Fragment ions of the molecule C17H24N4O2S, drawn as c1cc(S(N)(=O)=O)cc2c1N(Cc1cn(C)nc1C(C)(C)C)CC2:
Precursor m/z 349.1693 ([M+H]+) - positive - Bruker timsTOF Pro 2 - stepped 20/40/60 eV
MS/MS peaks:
- TALL (30-100%): 349.170 [C17H25N4O2S+], 110.084, 151.123 [C9H15N2+]
- MEDIUM (5-30%): 95.061 [C5H7N2+], 109.076, 137.108 [C8H13N2+], 268.181 [C17H22N3+], 211.054 [C9H11N2O2S+], 130.066 [C9H8N+], 139.124 [C8H15N2+], 97.076 [C5H9N2+], 332.143 [C17H22N3O2S+], 68.050, 212.119 [C13H14N3+]
- SHORT (0-5%): 131.073 [C9H9N+], 83.060 [C4H7N2+]
CCS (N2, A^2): 195.2
